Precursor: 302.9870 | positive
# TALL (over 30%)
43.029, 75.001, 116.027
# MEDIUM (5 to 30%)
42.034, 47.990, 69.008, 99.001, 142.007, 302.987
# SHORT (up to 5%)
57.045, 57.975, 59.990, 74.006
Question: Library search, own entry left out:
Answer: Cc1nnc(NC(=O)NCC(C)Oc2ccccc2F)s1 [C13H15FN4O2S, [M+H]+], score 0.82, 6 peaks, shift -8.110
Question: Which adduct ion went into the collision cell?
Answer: [M+H]+
Question: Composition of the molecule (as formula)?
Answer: C10H8Cl2N4OS
Question: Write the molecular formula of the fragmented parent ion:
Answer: C10H9Cl2N4OS+
Question: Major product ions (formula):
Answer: 142.007 C4H4N3OS+; 116.027 C3H6N3S+; 43.029 CH3N2+
Question: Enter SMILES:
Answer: Cc1nnc(NC(=O)Nc2ccc(Cl)c(Cl)c2)s1
Question: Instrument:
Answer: Orbitrap ID-X, MSn scans merged into one pseudo-MS2
Question: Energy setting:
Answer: NCE 20/30/40/60 merged
